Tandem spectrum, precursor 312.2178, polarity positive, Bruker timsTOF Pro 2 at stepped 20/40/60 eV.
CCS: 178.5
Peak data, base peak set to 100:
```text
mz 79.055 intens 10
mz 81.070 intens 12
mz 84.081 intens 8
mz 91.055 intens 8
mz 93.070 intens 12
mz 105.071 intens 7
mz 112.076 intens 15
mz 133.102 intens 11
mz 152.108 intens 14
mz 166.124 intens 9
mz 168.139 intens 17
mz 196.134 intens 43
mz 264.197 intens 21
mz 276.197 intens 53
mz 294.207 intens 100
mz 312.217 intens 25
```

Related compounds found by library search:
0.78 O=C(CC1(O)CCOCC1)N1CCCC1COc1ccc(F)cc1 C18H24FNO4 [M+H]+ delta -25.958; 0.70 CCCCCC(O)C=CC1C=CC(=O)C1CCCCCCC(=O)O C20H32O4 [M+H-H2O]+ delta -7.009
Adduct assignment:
[M+H]+
What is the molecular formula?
C17H29NO4
Write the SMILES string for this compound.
O=C(CC1(O)CCOCC1)N1CCCC(C2CCOCC2)C1
